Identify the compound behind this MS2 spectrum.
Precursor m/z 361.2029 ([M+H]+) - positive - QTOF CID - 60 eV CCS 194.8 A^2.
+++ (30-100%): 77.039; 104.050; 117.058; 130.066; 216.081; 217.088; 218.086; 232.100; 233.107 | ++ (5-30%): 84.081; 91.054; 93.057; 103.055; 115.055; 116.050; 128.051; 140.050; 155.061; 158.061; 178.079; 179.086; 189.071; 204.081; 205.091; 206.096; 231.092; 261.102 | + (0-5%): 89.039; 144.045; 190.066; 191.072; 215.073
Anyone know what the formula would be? C22H24N4O. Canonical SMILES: Cc1ccccc1-c1nn(-c2ccccc2)cc1C(=O)NC1CCCNC1. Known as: 3-(2-methylphenyl)-1-phenyl-N-[(3S)-piperidin-3-yl]-1H-pyrazole-4-carboxamide.
